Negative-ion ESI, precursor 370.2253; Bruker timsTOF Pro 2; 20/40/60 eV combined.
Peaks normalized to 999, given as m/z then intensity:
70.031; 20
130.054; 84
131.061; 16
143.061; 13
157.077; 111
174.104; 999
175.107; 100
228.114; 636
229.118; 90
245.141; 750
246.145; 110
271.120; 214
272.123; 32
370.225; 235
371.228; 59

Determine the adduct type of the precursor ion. [M-H]-. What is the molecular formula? C20H29N5O2. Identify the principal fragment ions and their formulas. 245.141 C13H17N4O-, 228.114 C13H14N3O-, 174.104 C10H12N3-. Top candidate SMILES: O=C(CCNC(=O)NC1CCCCC1)NCCCc1nc2ccccc2[nH]1.
